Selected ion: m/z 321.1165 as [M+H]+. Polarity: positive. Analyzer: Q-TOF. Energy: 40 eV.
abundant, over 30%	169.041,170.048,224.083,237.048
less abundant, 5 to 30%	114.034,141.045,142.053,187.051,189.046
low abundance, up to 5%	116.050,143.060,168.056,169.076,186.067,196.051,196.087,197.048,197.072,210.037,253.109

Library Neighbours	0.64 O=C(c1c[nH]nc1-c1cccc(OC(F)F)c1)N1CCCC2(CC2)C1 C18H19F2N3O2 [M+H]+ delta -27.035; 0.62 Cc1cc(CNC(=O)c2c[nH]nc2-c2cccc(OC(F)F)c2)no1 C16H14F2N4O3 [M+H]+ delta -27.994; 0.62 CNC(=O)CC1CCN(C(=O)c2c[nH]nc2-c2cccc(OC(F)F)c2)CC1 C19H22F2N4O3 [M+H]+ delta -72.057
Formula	C15H14F2N4O2
Fragments	237.048 C11H7F2N2O2+, 196.051 C11H6N3O+, 189.046 C10H6FN2O+, 187.051 C10H7N2O2+, 170.048 C10H6N2O+, 168.056 C10H6N3+, 143.060 C9H7N2+
Rdbe	10
Smiles	CC(C#N)CNC(=O)c1c[nH]nc1-c1cccc(OC(F)F)c1
